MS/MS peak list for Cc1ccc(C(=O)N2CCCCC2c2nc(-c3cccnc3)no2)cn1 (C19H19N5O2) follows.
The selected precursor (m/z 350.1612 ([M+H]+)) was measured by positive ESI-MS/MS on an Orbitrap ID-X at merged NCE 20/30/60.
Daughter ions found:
350.1605,58.6(C19H20N5O2+)  203.1177,23.4(C12H15N2O+)  120.0441,100.0(C7H6NO+)  110.0596,20.7(C6H8NO+)  105.0443,3.3(C6H5N2+)  92.0490,13.0(C6H6N+)  65.0382,2.7(C5H5+)
